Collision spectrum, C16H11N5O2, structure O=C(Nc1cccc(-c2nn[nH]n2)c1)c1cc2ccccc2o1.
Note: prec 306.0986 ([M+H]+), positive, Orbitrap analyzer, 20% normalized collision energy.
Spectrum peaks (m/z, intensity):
91.0542	88
119.0491	415
132.0557	137
135.0552	107
145.0284	890
160.0505	772
260.0819	32
278.0927	999
306.0986	77
